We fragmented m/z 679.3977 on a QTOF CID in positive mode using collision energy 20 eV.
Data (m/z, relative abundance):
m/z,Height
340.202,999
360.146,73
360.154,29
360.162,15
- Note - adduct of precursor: [2M+H]+
- Elemental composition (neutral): C20H25N3O2
